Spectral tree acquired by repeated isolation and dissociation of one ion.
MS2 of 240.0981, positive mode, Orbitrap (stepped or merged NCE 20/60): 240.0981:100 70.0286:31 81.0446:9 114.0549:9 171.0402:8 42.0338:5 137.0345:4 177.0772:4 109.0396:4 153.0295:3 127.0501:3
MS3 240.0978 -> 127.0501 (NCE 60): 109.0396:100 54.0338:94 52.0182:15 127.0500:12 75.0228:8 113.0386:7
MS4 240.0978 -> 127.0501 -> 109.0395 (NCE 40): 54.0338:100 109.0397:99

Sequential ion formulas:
C10H14N3O4+ -(C5H7NO2)-> C5H7N2O2+ -(H2O)-> C5H5N2O+
ADDUCT: [M+H]+
FORMULA: C10H13N3O4
SMILES: c1(C(=O)O)cc(C(=O)N2CCOCC2)nn1C
